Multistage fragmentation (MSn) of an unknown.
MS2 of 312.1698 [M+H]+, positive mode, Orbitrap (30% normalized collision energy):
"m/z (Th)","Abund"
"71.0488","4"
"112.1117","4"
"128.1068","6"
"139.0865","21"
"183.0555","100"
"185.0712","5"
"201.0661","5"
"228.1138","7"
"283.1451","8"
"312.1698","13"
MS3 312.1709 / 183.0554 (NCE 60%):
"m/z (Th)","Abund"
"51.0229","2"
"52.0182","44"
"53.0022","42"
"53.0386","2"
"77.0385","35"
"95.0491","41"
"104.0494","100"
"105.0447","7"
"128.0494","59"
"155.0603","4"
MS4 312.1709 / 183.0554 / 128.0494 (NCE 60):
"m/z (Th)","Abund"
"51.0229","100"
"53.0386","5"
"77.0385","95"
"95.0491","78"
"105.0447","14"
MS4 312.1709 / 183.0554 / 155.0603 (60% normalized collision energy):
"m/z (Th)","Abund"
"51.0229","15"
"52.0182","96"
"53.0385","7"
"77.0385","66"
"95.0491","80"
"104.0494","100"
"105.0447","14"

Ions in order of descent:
C18H22N3O2+, minus C7H15NO gives C11H7N2O+, minus C2HNO gives C9H6N+
C18H22N3O2+, minus C7H15NO gives C11H7N2O+, minus CO gives C10H7N2+
What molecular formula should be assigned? C18H21N3O2
Deduced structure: C1CCOC1CN(CC)C(=O)c1cnc(-c2ccccc2)nc1
